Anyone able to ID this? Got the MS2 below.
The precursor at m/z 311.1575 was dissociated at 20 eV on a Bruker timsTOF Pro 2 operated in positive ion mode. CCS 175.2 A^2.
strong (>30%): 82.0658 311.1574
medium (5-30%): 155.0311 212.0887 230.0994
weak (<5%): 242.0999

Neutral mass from [M+H]+: 311.1575 - 1.0073 = 310.1502 Da.
Of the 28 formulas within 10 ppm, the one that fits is C16H20F2N2O2 (+3.0 ppm, RDBE 7).
Sub-formulas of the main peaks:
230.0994 C11H14F2NO2+, loss of C5H7N
212.0887 C11H12F2NO+, loss of C5H9NO
155.0311 C8H5F2O+, loss of C8H16N2O
82.0658 C5H8N+, loss of C11H13F2NO2
Correct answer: C1C(C)OC2(CCNC2)CN1C(=O)c1cc(F)c(C)cc1F with formula C16H20F2N2O2
